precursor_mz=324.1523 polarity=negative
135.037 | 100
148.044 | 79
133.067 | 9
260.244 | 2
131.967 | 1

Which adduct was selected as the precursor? [M-H]-. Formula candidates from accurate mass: C21H24ClN (-0.5 ppm), C19H20FN3O (+1.6 ppm), C17H25FNO2P (-3.4 ppm), C22H19N3 (+5.2 ppm), C13H22F3N3O3 (-5.4 ppm); 30 CHNOPSFCl formulas within 10 ppm. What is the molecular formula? C19H20FN3O. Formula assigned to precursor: C19H19FN3O-. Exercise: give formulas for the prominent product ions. 148.044 C8H5FN2-; 135.037 C7H4FN2-; 133.067 C9H9O-. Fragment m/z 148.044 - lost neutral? C11H14NO. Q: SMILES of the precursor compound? CCCC(C(=O)NCc1nc2cc(F)ccc2[nH]1)c1ccccc1. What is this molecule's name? N-[(5-fluoro-1H-1,3-benzodiazol-2-yl)methyl]-2-phenylpentanamide. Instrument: Bruker timsTOF Pro 2. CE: 60 eV. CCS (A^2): 190.5.
